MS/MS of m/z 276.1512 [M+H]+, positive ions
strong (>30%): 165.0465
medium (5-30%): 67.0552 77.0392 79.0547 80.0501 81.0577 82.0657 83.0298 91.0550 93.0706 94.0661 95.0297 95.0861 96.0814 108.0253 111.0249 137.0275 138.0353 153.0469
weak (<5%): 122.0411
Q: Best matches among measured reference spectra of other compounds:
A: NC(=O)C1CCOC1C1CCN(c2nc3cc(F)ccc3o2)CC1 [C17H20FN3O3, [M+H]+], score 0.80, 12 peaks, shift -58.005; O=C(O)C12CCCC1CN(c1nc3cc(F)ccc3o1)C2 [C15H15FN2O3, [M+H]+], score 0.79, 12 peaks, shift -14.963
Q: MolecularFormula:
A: C15H18FN3O
Q: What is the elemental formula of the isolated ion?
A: C15H19FN3O+
Q: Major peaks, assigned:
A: 165.0465 C8H6FN2O+; 153.0469 C7H6FN2O+; 138.0353 C7H5FNO+; 137.0275 C7H4FNO+; 96.0814 C6H10N+
Q: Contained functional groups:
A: secondary amine, benzene ring, piperidine, pyrrolidine, aryl fluoride
Q: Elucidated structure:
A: Fc1ccc2oc(N3CCC4(CCNC4)CC3)nc2c1
Q: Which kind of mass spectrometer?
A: Bruker timsTOF Pro 2
Q: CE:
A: 60 eV
Q: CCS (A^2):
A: 165.5
